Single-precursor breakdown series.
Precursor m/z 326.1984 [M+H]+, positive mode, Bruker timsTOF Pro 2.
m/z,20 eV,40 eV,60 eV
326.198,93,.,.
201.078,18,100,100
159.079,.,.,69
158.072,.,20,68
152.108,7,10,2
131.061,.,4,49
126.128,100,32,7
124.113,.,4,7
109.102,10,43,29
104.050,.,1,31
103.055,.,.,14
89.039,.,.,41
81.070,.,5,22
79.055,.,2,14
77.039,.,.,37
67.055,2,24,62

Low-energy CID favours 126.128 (C8H16N+), whereas high-energy CID favours 201.078 (C10H9N4O+).
Fragments	201.078 C10H9N4O+; 158.072 C9H8N3+; 152.108 C9H14NO+; 131.061 C8H7N2+; 126.128 C8H16N+; 109.102 C8H13+; 104.050 C7H6N+; 89.039 C7H5+
Formula	C18H23N5O
Smiles	O=C(NCc1cccc(-n2cncn2)c1)N1CCCC2CCCC21
